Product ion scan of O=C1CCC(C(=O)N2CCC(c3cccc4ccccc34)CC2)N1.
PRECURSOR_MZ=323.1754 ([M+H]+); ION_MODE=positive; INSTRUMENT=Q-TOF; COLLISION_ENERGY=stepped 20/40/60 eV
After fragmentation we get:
strong (>30%): 323.1765 [C20H23N2O2+] 212.1442 [C15H18N+] 84.0452 [C4H6NO+]
medium (5-30%): 84.0817 [C5H10N+]
weak (<5%): 195.1140 [C10H15N2O2+]
